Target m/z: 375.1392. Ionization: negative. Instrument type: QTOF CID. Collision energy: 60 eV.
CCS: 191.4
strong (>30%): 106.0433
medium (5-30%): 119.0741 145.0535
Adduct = [M-H]-
Neutral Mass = 376.1457
Candidate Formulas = C19H24N2O4S (+2.1 ppm), C15H28F3O3PS (+4.2 ppm), C15H17F5N6 (+8.0 ppm); 110 CHNOPSFCl formulas within 10 ppm
Formula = C19H24N2O4S
Groups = amide, methoxy, sulfonamide, benzene ring
Smiles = COc1ccccc1CC(=O)Nc1cc(S(=O)(=O)N(C)C)cc(C)c1C
Name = N-[5-(dimethylsulfamoyl)-2,3-dimethylphenyl]-2-(2-methoxyphenyl)acetamide
